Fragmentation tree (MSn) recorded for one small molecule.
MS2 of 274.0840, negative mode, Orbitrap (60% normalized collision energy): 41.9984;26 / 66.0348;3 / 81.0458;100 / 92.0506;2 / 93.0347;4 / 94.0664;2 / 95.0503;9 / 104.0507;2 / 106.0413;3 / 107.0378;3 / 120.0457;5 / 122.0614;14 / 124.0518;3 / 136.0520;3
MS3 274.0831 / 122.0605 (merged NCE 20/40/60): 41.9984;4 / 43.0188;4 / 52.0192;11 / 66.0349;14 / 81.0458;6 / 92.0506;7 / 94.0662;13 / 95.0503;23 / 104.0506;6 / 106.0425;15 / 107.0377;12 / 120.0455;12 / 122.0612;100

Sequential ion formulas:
C13H12N3O4-, minus C6H4N2O3 gives C7H8NO-
Precursor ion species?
[M-H]-
Write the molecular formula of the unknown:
C13H13N3O4
Annotated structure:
Cc1ncc(C(=O)N2CCc3occc3C2C(=O)O)[nH]1
